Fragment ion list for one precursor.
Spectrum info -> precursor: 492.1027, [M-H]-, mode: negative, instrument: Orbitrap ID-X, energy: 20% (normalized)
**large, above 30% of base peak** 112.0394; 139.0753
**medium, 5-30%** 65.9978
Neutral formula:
C23H28BrNO6
IHD?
10
Candidate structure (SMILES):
CCOC(=O)C1=C(N)OC2=C(C(=O)CC(C)(C)C2)C1c1cc(Br)c(OC)c(OCC)c1
